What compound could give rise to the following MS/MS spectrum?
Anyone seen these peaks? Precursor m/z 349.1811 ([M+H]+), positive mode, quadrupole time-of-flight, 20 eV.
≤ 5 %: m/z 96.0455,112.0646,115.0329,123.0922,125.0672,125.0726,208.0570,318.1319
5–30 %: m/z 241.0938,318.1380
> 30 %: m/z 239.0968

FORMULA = C16H24N6OS
SMILES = CCc1nnc(CNC2CC(=O)N(C)C2c2c(C)nn(C)c2C)s1
